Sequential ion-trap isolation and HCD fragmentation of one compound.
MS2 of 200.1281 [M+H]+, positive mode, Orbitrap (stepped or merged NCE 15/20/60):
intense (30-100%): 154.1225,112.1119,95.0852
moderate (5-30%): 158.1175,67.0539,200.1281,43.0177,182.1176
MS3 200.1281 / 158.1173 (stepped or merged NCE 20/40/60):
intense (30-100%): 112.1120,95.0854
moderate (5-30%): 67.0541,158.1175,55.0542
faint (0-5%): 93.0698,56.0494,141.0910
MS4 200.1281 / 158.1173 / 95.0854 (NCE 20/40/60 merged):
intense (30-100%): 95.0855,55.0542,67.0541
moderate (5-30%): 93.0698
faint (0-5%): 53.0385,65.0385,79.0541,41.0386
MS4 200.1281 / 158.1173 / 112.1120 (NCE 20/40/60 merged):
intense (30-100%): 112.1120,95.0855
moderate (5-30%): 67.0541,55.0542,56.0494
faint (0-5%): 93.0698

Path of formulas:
C10H18NO3+, minus C2H2O gives C8H16NO2+, minus CH5NO2 gives C7H11+
C10H18NO3+, minus C2H2O gives C8H16NO2+, minus CH2O2 gives C7H14N+
Which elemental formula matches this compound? C10H17NO3
Annotation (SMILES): CC(=O)NC1(C(=O)O)CCC(C)CC1
